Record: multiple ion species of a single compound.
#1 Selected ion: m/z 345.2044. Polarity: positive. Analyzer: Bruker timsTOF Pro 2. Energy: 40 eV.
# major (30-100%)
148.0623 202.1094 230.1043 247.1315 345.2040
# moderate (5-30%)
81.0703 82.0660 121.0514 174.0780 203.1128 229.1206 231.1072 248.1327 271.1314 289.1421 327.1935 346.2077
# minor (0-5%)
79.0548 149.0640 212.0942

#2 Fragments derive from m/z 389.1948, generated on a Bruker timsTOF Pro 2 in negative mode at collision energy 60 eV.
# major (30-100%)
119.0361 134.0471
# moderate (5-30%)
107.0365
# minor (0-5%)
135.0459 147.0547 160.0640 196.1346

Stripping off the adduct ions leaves 344.1971 from 345.2044 as [M+H]+; 344.1966 from 389.1948 as [M+HCOO]-.
What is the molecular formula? C17H24N6O2. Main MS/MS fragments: from the [M+H]+ precursor, 271.1314 C13H15N6O+, 247.1315 C11H15N6O+, 230.1043 C11H12N5O+, 202.1094 C10H12N5+, 148.0623 C6H6N5+. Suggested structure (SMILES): CC1(C)CC(NC(=O)C2CCN(c3ccc4nncn4n3)CC2)CO1. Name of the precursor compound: N-(5,5-dimethyloxolan-3-yl)-1-{[1,2,4]triazolo[4,3-b]pyridazin-6-yl}piperidine-4-carboxamide.
